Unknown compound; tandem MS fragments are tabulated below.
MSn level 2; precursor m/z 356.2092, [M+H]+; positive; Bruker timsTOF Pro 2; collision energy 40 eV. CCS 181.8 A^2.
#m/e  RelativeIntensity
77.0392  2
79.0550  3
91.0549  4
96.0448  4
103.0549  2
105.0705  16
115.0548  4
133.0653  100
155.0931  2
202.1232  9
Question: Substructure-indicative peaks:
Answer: 91.0549 = benzyl/tropylium
Question: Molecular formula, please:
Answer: C19H25N5O2
Question: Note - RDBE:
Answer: 10
Question: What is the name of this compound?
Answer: 2-amino-6-({[1-(2-ethylbenzoyl)pyrrolidin-3-yl](methyl)amino}methyl)-3,4-dihydropyrimidin-4-one
Question: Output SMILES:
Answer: CCc1ccccc1C(=O)N1CCC(N(C)Cc2cc(=O)[nH]c(N)n2)C1
